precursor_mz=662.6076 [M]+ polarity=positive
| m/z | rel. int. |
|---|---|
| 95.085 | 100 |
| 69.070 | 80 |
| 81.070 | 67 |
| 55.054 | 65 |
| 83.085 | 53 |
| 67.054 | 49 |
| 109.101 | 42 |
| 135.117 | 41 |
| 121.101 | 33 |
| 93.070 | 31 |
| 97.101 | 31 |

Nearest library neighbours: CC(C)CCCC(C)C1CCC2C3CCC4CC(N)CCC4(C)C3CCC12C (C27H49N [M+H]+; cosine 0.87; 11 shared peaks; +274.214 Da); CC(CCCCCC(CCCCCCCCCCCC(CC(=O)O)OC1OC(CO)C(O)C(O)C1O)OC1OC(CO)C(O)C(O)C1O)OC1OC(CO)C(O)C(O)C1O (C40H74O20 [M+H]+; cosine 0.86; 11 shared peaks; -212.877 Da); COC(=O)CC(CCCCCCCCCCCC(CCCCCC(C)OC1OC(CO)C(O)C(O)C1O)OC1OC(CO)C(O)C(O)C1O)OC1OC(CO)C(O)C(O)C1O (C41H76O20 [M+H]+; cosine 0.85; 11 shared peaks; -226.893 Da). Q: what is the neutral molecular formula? C42H80NO4+. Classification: Lipids and lipid-like molecules > Fatty Acyls > Fatty acid esters. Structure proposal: CCCCCCCCC=CCCCCCCCC(=O)OCC(C[N+](C)(C)C)OC(=O)CCCCCCCC=CCCCCCCCC. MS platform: Orbitrap ID-X, MSn scans merged into one pseudo-MS2. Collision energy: merged NCE 20/40/45/60.
